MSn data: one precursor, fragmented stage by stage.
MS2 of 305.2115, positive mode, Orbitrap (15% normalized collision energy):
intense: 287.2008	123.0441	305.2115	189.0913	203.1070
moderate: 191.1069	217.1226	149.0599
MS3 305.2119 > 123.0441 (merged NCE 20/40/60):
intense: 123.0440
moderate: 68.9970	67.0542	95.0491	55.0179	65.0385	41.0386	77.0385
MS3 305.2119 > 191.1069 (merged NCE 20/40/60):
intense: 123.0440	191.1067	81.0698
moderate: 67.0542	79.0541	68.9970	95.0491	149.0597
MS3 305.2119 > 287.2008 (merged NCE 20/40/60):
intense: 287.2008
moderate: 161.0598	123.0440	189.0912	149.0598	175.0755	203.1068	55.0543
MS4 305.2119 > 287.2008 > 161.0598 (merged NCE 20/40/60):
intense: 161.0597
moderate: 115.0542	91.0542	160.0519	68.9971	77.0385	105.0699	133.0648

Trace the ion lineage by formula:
C19H29O3+ -(C12H22O)-> C7H7O2+
C19H29O3+ -(C7H14O)-> C12H15O2+
C19H29O3+ -(H2O)-> C19H27O2+ -(C9H18)-> C10H9O2+
ADDUCT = [M+H-H2O]+
FORMULA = C19H30O4
CLASS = Fatty Acyls / Fatty alcohols
SMILES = CC(O)CCCCCCCCCC(=O)Cc1cc(O)cc(O)c1
